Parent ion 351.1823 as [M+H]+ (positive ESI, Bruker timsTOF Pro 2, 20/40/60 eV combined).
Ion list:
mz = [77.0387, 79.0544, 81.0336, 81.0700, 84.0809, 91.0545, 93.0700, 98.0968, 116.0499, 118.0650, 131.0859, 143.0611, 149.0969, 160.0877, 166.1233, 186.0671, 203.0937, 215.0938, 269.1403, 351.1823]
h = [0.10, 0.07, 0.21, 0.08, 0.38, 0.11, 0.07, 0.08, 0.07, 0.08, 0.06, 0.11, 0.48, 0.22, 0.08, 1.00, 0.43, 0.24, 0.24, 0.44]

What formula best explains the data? C20H22N4O2. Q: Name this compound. 2-(furan-2-yl)-4-methyl-N-(1-phenyl-1H-pyrazol-3-yl)piperidine-1-carboxamide. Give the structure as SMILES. CC1CCN(C(=O)Nc2ccn(-c3ccccc3)n2)C(c2ccco2)C1.
